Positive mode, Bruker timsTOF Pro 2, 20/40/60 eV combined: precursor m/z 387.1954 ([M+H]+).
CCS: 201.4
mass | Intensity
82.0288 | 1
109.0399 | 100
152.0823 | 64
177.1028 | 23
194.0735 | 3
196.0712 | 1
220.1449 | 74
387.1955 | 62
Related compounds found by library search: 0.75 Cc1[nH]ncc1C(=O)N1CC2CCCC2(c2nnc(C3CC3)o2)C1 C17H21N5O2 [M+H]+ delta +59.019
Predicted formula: C21H27ClN4O
Interpreted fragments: 220.1449 C12H18N3O+, 194.0735 C11H13ClN+, 177.1028 C10H13N2O+, 152.0823 C7H10N3O+, 109.0399 C5H5N2O+
Propose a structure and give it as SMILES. Cc1c(C(=O)NCCN2CCc3c(Cl)cccc3C2)cnn1C1CCCC1
So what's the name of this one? N-[2-(5-chloro-1,2,3,4-tetrahydroisoquinolin-2-yl)ethyl]-1-cyclopentyl-5-methyl-1H-pyrazole-4-carboxamide
